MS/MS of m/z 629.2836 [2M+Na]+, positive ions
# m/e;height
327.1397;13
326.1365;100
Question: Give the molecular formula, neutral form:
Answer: C17H21NO4
Question: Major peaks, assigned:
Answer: 326.1365 C17H21NNaO4+
Question: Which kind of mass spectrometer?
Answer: Bruker timsTOF Pro 2
Question: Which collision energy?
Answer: 40 eV
Question: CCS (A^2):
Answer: 245.4
